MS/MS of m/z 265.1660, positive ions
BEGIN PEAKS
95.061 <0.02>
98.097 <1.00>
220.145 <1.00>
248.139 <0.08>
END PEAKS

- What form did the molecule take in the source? [M+H]+
- Candidate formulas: C13H20N4O2 (+0.4 ppm), C13H28OS2 (+2.1 ppm), C8H21ClN8 (+3.6 ppm), C10H21FN4O3 (-4.0 ppm)
- Write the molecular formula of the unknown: C13H20N4O2
- Fragmentation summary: 248.139 C13H18N3O2+, 220.145 C12H18N3O+, 98.097 C6H12N+
- Which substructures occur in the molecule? amide; pyrazole
- Report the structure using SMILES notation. C(C(=O)NC1(C(N)=O)CCCCC1)c1cnn(C)c1
- MS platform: Orbitrap ID-X
- Collision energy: NCE 20
